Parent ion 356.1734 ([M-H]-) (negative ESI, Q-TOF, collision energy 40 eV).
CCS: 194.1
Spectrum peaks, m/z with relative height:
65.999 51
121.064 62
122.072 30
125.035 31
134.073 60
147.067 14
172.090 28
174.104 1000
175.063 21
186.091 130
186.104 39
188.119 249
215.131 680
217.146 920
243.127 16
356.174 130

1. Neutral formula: C18H23N5O3
2. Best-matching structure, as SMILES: C1(c2nc(C3CC3)n[nH]2)CN(C(=O)c2cc(OCC)no2)CC1C1CC1
